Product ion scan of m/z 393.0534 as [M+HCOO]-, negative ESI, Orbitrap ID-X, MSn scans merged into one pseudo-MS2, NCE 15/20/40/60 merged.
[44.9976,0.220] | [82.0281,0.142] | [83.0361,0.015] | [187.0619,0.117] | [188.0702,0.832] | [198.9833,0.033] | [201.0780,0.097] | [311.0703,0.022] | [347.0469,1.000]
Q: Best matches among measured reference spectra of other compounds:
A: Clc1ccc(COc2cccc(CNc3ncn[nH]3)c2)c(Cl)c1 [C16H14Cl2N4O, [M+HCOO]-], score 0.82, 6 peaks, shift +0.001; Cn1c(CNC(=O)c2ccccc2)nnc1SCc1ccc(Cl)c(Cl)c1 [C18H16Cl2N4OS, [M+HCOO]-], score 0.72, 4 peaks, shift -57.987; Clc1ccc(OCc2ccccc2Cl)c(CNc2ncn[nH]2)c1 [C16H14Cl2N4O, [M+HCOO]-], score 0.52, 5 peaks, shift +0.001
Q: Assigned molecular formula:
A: C16H14Cl2N4O
Q: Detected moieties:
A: benzene ring, aryl chloride
Q: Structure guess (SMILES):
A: Clc1cccc(Cl)c1COc1cccc(CNc2ncn[nH]2)c1
